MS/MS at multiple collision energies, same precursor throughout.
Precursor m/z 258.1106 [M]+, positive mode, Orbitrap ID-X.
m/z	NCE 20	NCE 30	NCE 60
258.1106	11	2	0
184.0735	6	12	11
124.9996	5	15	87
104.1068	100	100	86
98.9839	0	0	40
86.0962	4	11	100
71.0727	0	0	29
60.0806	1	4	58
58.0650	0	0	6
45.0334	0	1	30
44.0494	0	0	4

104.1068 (C5H14NO+) rules the low-energy spectrum, and 86.0962 (C5H12N+) rules the high-energy one.
Formula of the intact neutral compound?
C8H21NO6P+
Chemical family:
Glycerophospholipids / Glycerophosphocholines
Biosynthetic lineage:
Fatty acids / Glycerophospholipids
What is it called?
Choline Alfoscerate
What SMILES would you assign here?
C[N+](C)(C)CCOP(=O)(O)OCC(O)CO
